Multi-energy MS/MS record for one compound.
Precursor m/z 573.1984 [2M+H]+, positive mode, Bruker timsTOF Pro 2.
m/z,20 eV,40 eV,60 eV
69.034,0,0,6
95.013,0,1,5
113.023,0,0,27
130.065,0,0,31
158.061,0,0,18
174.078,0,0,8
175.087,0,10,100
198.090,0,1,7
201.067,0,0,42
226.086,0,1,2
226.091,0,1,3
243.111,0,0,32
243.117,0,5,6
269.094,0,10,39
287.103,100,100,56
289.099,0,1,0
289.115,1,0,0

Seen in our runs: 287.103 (C15H15N2O4+) tops the low-energy scan, 175.087 (C10H11N2O+) tops the high-energy scan.
Fragments: 287.103 C15H15N2O4+, 269.094 C15H13N2O3+, 243.111 C14H15N2O2+, 201.067 C11H9N2O2+, 175.087 C10H11N2O+, 158.061 C10H8NO+, 130.065 C9H8N+, 113.023 C5H5O3+
Formula: C15H14N2O4
Smiles: C(NC(=O)C1(C(=O)O)CC1)c1cc(=O)[nH]c2ccccc12
